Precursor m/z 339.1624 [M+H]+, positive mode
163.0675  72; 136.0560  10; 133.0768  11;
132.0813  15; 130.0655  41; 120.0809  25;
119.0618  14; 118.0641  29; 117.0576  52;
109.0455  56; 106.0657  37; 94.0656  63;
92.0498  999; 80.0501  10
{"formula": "C19H19FN4O", "fragments": "163.0675 C9H8FN2+, 130.0655 C9H8N+, 109.0455 C7H6F+, 94.0656 C6H8N+, 92.0498 C6H6N+", "name": "N-{[3-(4-fluoro-3-methylphenyl)-1,2,4-oxadiazol-5-yl]methyl}-N-[(pyridin-3-yl)methyl]cyclopropanamine", "smiles": "Cc1cc(-c2noc(CN(Cc3cccnc3)C3CC3)n2)ccc1F", "instrument": "Bruker timsTOF Pro 2", "collision_energy": "60 eV", "ccs": "178.4"}
